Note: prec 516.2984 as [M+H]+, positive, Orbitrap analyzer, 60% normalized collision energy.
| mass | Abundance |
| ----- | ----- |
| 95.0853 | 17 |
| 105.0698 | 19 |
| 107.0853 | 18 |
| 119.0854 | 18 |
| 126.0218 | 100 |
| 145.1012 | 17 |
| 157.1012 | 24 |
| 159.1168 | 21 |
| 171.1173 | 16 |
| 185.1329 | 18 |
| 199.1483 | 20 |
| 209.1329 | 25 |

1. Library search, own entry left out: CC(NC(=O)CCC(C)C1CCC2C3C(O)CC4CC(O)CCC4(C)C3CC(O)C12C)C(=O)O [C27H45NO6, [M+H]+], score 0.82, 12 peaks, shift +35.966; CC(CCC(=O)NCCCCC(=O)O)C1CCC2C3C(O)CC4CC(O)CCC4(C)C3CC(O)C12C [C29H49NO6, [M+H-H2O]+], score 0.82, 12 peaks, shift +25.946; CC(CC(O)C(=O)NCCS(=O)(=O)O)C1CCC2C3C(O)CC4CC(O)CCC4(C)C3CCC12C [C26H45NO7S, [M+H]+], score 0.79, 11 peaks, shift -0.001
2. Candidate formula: C26H45NO7S
3. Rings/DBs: 5
4. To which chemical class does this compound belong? Steroids and steroid derivatives
5. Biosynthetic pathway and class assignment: Terpenoids / Steroids
6. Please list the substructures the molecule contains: amide; alcohol; sulfonic acid; steroid-type tetracycle
7. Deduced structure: CC(CCC(=O)NCCS(=O)(=O)O)C1CCC2C3C(O)CC4CC(O)CCC4(C)C3CC(O)C12C
8. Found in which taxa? Homo sapiens
